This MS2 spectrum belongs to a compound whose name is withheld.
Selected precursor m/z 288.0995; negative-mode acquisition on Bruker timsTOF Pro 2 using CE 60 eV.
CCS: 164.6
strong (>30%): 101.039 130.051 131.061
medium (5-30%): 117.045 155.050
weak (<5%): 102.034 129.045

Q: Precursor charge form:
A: [M-H]-
Q: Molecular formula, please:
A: C14H15N3O4
Q: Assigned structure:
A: O=C(O)C1CN(C(=O)Cc2n[nH]c3ccccc23)CCO1
Q: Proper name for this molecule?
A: 4-[2-(1H-indazol-3-yl)acetyl]morpholine-2-carboxylic acid
